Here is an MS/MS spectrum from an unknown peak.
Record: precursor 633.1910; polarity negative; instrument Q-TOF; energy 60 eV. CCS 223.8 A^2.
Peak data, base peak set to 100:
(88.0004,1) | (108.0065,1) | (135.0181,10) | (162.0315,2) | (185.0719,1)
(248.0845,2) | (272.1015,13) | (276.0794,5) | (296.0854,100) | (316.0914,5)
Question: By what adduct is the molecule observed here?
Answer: [2M-H]-
Question: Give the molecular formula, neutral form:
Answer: C13H14F3N3O3
Question: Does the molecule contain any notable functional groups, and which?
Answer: carboxylic acid; amide; pyrrolidine; pyrazole; trifluoromethyl
Question: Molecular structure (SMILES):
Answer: O=C(c1[nH]ncc1C(F)(F)F)N1CCC2(C(=O)O)CCCC12
